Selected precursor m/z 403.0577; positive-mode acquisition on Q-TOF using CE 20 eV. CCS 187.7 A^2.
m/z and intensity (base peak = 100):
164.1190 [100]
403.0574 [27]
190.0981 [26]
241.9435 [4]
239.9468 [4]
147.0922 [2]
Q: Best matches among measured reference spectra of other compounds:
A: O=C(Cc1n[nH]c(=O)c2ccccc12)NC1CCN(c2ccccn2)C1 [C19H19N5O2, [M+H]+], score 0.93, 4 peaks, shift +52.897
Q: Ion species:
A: [M+H]+
Q: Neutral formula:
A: C18H16BrFN4O
Q: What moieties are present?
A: amide, benzene ring, indole, piperidine, aryl fluoride, aryl bromide
Q: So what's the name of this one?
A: 6-bromo-4-fluoro-2-[4-(pyrazin-2-yl)piperidine-1-carbonyl]-1H-indole
Q: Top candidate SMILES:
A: O=C(c1cc2c(F)cc(Br)cc2[nH]1)N1CCC(c2cnccn2)CC1
